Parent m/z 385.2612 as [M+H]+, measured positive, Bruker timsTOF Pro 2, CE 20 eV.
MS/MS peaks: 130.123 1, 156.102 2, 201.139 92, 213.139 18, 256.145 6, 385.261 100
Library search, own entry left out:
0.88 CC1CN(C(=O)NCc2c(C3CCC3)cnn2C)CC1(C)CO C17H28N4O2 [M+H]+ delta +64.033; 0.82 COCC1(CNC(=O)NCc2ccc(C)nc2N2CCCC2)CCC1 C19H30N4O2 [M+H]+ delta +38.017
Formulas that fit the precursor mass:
C22H32N4O2 (+3.6 ppm), C18H37FO7 (+4.1 ppm), C16H37FN4O3S (-8.1 ppm), C24H33FN2O (-9.8 ppm); 37 CHNOPSFCl formulas within 10 ppm
Neutral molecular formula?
C22H32N4O2
Give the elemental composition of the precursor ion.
C22H33N4O2+
Detected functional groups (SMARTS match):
alcohol, urea, benzene ring, pyrrolidine, pyrazole
Candidate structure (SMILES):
CCc1nn(-c2ccccc2)c(CC)c1CNC(=O)N1CC(C)C(C)(CO)C1
